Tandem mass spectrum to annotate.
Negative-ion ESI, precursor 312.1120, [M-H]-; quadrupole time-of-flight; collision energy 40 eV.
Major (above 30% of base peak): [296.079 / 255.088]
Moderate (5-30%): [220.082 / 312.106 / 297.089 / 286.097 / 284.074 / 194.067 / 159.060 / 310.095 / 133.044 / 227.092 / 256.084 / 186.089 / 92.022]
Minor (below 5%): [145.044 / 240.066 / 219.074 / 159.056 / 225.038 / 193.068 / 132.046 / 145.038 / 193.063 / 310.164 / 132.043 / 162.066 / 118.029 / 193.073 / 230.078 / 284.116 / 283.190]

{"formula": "C15H15N5O3", "groups": "phenol; aniline nitrogen; benzene ring; imidazole; pyrimidine", "smiles": "Cn1c(=O)c2c(nc3n2CCN3c2cccc(O)c2)n(C)c1=O"}
